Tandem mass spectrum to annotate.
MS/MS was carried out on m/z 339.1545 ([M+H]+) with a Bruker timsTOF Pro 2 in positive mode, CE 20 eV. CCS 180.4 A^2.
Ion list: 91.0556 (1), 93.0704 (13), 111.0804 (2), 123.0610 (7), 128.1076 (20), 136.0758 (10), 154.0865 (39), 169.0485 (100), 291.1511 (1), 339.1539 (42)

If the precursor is [M+H]+, then M = 339.1545 - 1.0073 = 338.1472 Da.
Elemental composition C17H23FN2O2S (+2.4 ppm, RDBE 7), picked from 53 formulas within 10 ppm.
Annotated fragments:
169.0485 C9H10FS+, loss of C8H14N2O2
154.0865 C8H12NO2+, loss of C9H12FNS
136.0758 C8H10NO+, loss of C9H14FNOS
128.1076 C7H14NO+, loss of C10H10FNOS
123.0610 C8H8F+, loss of C9H16N2O2S
93.0704 C7H9+, loss of C10H15FN2O2S
Which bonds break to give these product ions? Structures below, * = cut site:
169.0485 *Cc1ccc(F)cc1CSC
154.0865 *C(=O)N1C2CCC1CC(O)C2
136.0758 *C(=O)N1C2CCC1CC(*)C2
128.1076 *N1C2CCC1CC(O)C2
Annotation: CSCc1cc(F)ccc1CNC(=O)N1C2CCC1CC(O)C2, C17H23FN2O2S
